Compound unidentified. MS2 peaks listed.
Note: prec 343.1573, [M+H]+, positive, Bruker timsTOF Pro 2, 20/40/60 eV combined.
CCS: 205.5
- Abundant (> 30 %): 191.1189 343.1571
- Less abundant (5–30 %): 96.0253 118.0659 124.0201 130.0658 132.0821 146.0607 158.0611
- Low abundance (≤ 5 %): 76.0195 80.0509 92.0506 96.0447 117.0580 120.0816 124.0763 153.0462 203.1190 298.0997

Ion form [M+H]+; neutral M computed as 343.1573 - 1.0073 = 342.1500.
Taking C18H19FN4O2 from the 55 candidates at 10 ppm (+2.4 ppm error, RDBE 11).
Subformula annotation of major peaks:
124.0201 C6H3FNO+, loss of C12H17N3O
96.0253 C5H3FN+, loss of C13H17N3O2
Annotation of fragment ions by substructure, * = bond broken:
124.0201 *C(=O)c1ccncc1F
96.0253 *c1ccncc1F
Correct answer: CCN1C(=O)CC(CNC(=O)c2ccncc2F)C1c1cccnc1 with formula C18H19FN4O2
